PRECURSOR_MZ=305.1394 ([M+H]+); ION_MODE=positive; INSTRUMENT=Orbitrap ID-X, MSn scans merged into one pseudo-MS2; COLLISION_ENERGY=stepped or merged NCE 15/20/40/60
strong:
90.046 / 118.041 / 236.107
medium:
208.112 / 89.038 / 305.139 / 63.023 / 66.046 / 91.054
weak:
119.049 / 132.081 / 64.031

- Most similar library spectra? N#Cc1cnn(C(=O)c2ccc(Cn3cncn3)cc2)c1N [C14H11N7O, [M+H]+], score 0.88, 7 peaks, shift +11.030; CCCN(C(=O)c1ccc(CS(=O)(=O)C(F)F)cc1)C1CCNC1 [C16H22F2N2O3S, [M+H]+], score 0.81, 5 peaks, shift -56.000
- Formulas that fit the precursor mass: C14H21FO6 (-0.3 ppm), C10H17F5N4O (-0.4 ppm), C18H16N4O (-0.9 ppm), C15H17FN4O2 (-4.7 ppm); 19 CHNOPSFCl formulas within 5 ppm
- Which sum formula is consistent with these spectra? C18H16N4O
- Is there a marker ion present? 91.054 = benzyl/tropylium
- What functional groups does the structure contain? amide; benzene ring
- What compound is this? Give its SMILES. O=C(c1ccc(Cn2cncn2)cc1)N1CCc2ccccc21
- Molecule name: 1-{4-[(1H-1,2,4-TRIAZOL-1-YL)METHYL]BENZOYL}-2,3-DIHYDRO-1H-INDOLE
